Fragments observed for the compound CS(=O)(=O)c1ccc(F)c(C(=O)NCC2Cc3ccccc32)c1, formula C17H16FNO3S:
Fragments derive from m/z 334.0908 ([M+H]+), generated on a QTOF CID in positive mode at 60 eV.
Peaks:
s (above 30% of base peak): 91.0545 [C7H7+] 94.0217 [C6H3F+] 115.0549 117.0703 [C9H9+] 122.0166 [C7H3FO+] 201.0031 [C8H6FO3S+]. m (5-30%): 116.0624 [C9H8+]. w (below 5%): 65.0383.
